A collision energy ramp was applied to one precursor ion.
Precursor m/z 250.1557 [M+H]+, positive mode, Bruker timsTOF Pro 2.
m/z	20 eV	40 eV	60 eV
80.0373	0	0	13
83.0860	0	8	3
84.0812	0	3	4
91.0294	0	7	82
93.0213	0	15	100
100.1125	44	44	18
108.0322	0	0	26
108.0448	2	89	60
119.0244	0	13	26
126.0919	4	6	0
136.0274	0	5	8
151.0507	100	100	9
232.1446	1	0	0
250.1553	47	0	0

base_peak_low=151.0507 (C7H7N2O2+); base_peak_high=93.0213 (C5H3NO+)
Formula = C13H19N3O2
Smiles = COc1cccc(NC(=O)N2CCC(C)CC2)n1
Name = N-(6-methoxypyridin-2-yl)-4-methylpiperidine-1-carboxamide
